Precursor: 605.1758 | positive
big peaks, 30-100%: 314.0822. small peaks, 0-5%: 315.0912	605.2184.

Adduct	[2M+Na]+
Formula	C15H17NO3S
Precursor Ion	C30H34N2NaO6S2+
Fragments	314.0822 C15H17NNaO3S+
Instrument	Bruker timsTOF Pro 2
Collision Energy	stepped 20/40/60 eV
Ccs	222.6
